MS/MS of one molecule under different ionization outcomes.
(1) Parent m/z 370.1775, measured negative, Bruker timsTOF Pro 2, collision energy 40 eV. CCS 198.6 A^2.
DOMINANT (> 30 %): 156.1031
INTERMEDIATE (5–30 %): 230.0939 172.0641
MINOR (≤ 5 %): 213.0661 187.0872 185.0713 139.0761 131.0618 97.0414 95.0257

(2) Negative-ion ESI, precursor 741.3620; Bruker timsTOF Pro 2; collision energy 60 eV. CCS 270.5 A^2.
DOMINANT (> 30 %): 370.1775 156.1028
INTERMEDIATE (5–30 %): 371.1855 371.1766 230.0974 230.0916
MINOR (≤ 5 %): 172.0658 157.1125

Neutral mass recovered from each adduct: 371.1848 from 370.1775 as [M-H]-; 371.1846 from 741.3620 as [2M-H]-.
FORMULA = C20H25N3O4
FRAGMENTS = from the [M-H]- precursor, 230.0939 C12H12N3O2-; 172.0641 C10H8N2O-; 156.1031 C8H14NO2-; 139.0761 C8H11O2-
SMILES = Cc1ccc(-c2noc(CCC(=O)NC3CCCCCC3C(=O)O)n2)cc1
